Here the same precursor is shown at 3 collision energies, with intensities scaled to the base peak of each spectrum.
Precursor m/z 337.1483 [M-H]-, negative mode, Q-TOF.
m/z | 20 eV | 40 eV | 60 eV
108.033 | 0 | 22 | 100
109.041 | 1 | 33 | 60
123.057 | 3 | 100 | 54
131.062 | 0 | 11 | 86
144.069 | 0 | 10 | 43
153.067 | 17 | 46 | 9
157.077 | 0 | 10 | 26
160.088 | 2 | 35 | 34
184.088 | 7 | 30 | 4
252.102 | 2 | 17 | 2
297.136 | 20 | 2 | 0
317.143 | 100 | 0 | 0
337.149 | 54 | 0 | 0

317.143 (C16H18FN4O2-) dominates at low energy and 108.033 (C5H4N2O-) at high energy.
Neutral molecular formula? C16H20F2N4O2. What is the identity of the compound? 4-(2,2-difluoroethyl)-N-[(5-methyl-1H-1,3-benzodiazol-2-yl)methyl]morpholine-3-carboxamide. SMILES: Cc1ccc2[nH]c(CNC(=O)C3COCCN3CC(F)F)nc2c1.
